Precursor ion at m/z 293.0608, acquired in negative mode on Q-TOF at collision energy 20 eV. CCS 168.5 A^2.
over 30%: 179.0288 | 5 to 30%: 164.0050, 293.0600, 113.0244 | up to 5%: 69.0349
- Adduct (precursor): [M-H]-
- Formula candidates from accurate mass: C13H12ClFN4O (-1.0 ppm), C11H8F2N6O2 (+1.3 ppm), C13H14N2O4S (+2.2 ppm), C13H17ClF2OS (+8.2 ppm), C13H15ClN4S (-8.6 ppm); 56 CHNOPSFCl formulas within 10 ppm
- From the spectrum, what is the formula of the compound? C13H14N2O4S
- Report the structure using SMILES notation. COc1ccc2nc(NC(=O)CCCC(=O)O)sc2c1
